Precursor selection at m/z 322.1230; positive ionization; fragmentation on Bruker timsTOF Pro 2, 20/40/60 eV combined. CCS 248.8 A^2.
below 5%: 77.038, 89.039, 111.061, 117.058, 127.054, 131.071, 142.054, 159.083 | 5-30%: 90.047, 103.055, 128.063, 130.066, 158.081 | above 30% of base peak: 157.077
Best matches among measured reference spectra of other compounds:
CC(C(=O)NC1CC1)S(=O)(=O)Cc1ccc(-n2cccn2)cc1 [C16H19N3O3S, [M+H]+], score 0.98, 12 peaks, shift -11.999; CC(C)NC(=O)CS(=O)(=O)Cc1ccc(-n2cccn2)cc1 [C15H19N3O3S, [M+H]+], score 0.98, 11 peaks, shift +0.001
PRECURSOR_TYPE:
[M+H]+
Molecular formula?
C15H19N3O3S
Give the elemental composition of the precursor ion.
C15H20N3O3S+
Peak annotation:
157.077 C10H9N2+; 90.047 C7H6+
Precursor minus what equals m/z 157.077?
C5H11NO3S
Peaks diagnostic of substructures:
77.038 = phenyl
Which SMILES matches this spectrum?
c1ccnn1-c1ccc(CS(=O)(=O)C(C)C(=O)N(C)C)cc1
